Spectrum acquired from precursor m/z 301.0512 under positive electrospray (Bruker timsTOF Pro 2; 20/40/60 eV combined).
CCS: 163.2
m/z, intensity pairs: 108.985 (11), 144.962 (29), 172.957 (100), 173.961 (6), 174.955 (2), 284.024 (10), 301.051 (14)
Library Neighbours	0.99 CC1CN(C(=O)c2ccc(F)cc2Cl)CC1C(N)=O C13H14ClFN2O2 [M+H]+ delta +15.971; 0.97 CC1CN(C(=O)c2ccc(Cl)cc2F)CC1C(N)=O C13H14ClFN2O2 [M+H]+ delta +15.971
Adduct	[M+H]+
Neutral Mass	300.0432
Formula	C13H14Cl2N2O2
Smiles	CC1CN(C(=O)c2ccc(Cl)cc2Cl)CC1C(N)=O
